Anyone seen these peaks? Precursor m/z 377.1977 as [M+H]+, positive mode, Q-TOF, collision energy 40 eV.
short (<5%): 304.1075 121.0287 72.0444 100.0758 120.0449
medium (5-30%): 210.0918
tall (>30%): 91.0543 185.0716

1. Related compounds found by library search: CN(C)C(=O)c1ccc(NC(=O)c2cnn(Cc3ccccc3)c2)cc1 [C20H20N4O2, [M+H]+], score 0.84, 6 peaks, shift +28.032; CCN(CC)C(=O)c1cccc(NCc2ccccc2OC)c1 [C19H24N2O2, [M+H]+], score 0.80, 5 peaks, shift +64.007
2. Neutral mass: 376.1899
3. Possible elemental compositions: C22H24N4O2 (+1.3 ppm), C18H33Cl2F3 (-1.9 ppm), C17H24F4N4O (+4.8 ppm), C18H20N10 (+8.5 ppm), C15H31ClF2N2O4 (-9.6 ppm); 71 CHNOPSFCl formulas within 10 ppm
4. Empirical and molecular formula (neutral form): C22H24N4O2
5. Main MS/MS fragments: 185.0716 C11H9N2O+, 91.0543 C7H7+
6. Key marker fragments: 91.0543 = benzyl/tropylium
7. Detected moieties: amide; benzene ring; pyrazole
8. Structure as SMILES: CCN(CC)C(=O)c1ccc(NC(=O)c2cnn(Cc3ccccc3)c2)cc1
